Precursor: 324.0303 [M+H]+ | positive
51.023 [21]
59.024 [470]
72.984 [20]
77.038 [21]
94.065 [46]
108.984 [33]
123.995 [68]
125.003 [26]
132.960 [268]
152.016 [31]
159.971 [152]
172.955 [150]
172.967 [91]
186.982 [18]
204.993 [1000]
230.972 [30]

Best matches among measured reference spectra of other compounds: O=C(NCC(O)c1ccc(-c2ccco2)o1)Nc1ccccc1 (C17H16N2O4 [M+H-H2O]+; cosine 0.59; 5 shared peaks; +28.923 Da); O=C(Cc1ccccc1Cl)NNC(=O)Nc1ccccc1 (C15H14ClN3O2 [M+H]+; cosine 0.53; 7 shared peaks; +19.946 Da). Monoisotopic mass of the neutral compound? 323.0228. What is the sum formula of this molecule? C14H11Cl2N3O2. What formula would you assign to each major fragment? 204.993 C7H7Cl2N2O+, 172.967 C6H3Cl2N2+, 172.955 C7H3Cl2O+, 159.971 C6H4Cl2N+, 59.024 CH3N2O+. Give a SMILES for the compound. O=C(NNC(=O)c1ccc(Cl)cc1Cl)Nc1ccccc1. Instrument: Orbitrap ID-X, MSn scans merged into one pseudo-MS2. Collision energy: stepped or merged NCE 15/20/40/60.
